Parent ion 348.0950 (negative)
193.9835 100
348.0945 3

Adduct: [M-H]-
Candidate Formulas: C12H17F2N5O3S (+0.7 ppm), C17H20ClN3OS (+2.0 ppm), C18H18F2NO2P (-5.9 ppm); 85 CHNOPSFCl formulas within 10 ppm
Formula: C17H20ClN3OS
Fragments: 193.9835 C9H5ClNS-
Groups: amide, primary amine, benzene ring, aryl chloride
Smiles: CC1(N)CCC(NC(=O)c2cc(-c3ccc(Cl)cc3)ns2)CC1
Name: N-(4-amino-4-methylcyclohexyl)-3-(4-chlorophenyl)-1,2-thiazole-5-carboxamide
Instrument: Bruker timsTOF Pro 2
Collision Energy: 20 eV
Ccs: 191.4
